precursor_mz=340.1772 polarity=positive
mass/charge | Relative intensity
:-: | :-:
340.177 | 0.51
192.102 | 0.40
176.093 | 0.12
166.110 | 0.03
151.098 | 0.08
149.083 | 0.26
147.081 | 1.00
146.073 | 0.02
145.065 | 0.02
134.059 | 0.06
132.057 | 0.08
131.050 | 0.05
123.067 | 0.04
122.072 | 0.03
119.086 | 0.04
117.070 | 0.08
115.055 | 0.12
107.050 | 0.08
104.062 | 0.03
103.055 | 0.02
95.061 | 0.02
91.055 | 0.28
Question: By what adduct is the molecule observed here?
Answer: [M+H]+
Question: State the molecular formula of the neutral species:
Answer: C18H21N5O2
Question: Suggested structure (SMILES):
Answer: CCc1nn(C)c2[nH]nc(NC(=O)C3CCc4ccc(OC)cc43)c12
Question: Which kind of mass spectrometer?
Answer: Bruker timsTOF Pro 2
Question: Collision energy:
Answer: 20/40/60 eV combined
Question: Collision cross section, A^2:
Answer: 187.1
